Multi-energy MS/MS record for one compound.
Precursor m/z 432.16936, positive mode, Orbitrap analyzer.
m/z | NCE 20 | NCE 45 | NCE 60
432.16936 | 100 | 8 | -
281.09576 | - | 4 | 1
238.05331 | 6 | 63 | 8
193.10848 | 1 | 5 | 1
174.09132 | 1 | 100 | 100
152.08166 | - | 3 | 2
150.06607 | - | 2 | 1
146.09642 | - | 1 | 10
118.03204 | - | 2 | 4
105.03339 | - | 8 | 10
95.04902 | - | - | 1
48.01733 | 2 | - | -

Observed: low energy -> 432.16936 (C20H26N5O4S+) base peak; high energy -> 174.09132 (C11H12NO+) base peak.
{"adduct": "[M+H]+", "formula": "C20H25N5O4S", "smiles": "COc1ccc(N2CCN(C(=O)c3ccc(S(=O)(=O)N4CCCC4)cc3)CC2)nn1"}
